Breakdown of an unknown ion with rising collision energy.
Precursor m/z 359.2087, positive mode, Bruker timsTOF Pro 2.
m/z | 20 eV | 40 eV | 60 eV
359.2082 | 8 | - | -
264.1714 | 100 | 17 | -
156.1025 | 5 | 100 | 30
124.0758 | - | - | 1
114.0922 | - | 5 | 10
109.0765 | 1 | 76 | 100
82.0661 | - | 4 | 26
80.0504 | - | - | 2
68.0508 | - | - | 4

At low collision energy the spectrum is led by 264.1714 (C14H22N3O2+); at high energy, 109.0765 (C6H9N2+) takes over.
Precursor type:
[M+H]+
Anyone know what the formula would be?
C19H26N4O3
What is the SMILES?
COC1CC(COc2cccnc2)N(C(=O)CCc2c(C)n[nH]c2C)C1
